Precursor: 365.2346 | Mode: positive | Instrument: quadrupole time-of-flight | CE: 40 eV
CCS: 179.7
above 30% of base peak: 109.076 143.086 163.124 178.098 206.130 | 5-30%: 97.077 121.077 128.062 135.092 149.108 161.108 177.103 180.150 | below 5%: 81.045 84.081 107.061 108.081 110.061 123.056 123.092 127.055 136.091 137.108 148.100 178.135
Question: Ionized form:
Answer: [M+H]+
Question: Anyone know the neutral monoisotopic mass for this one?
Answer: 364.2263
Question: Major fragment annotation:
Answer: 206.130 C11H16N3O+; 178.098 C9H12N3O+; 163.124 C10H15N2+; 143.086 C11H11+; 109.076 C6H9N2+
Question: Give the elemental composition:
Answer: C22H28N4O
Question: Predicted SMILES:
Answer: N1(C(=O)NC2C3CCc4ccccc4C32)CCC(c2cnn(CC)c2)CC1
Question: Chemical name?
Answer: N-{1H,1aH,2H,3H,7bH-cyclopropa[a]naphthalen-1-yl}-4-(1-ethyl-1H-pyrazol-4-yl)piperidine-1-carboxamide
